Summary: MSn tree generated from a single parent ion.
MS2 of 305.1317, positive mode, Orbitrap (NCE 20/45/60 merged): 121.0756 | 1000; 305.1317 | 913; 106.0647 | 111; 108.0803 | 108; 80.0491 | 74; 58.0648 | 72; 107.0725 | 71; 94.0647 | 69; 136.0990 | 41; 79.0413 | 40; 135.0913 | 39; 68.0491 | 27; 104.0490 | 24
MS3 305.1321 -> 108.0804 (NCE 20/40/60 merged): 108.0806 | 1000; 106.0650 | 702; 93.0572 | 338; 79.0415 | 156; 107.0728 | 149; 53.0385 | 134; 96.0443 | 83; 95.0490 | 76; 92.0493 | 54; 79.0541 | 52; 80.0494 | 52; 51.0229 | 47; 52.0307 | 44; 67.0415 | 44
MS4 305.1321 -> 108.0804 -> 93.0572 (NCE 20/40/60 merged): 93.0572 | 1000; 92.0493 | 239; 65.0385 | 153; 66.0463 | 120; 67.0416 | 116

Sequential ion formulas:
C16H21N2O2S+ -(C9H11NO2S)-> C7H10N+ -(CH3)-> C6H7N+
Anyone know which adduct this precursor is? [M+H]+
Anyone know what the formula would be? C16H20N2O2S
Structural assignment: c1cc(C)cc(S(=O)(=O)N(C)C(C)c2cccnc2)c1C
